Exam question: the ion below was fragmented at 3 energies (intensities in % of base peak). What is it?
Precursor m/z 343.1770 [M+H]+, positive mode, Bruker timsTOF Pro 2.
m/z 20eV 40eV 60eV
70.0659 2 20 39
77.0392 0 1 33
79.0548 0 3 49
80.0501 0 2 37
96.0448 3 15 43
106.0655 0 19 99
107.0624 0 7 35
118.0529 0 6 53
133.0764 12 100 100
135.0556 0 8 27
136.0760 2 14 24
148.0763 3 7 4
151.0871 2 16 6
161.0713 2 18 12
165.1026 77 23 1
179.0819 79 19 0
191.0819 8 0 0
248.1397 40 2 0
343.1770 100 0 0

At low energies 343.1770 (C18H23N4O3+) dominates the spectrum; 133.0764 (C8H9N2+) does so at high energies.
Formula	C18H22N4O3
Smiles	O=C(c1c[nH]nc1C1CCOCC1)N1CCC(Oc2ccccn2)C1
